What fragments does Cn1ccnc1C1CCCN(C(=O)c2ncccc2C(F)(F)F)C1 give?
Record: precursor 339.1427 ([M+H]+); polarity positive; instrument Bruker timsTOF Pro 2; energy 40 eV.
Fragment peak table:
192.1135 (100) [C10H14N3O+], 339.1432 (100) [C16H18F3N4O+], 146.0215 (83) [C6H3F3N+], 149.1077 (75) [C9H13N2+], 137.1077 (47) [C8H13N2+], 174.0164 (41) [C7H3F3NO+], 95.0608 (17) [C5H7N2+], 310.1165 (14) [C15H15F3N3O+], 135.0922 (13) [C8H11N2+], 217.0778 (13) [C12H10FN2O+], 133.0763 (10) [C8H9N2+], 121.0762 (10) [C7H9N2+], 164.1188 (9), 109.0767 (9), 136.0991 (8) [C8H12N2+], 279.1243 (8) [C16H15N4O+], 134.0837 (7) [C8H10N2+], 270.0850 (7), 197.0714 (5), 83.0608 (5) [C4H7N2+]
CCS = 168.2
